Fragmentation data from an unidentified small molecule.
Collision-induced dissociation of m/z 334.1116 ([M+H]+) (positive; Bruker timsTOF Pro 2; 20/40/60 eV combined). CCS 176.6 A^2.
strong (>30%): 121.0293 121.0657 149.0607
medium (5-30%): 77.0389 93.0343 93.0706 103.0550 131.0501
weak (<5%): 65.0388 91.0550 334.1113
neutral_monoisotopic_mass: 333.1035. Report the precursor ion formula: C17H20NO4S+. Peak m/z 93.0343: C6H5O+. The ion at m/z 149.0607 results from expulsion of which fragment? C8H11NO2S. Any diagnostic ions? 77.0389 = phenyl. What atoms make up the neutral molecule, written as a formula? C17H19NO4S. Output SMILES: CCOc1ccccc1C(=O)NCCS(=O)(=O)c1ccccc1. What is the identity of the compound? N-[2-(benzenesulfonyl)ethyl]-2-ethoxybenzamide.
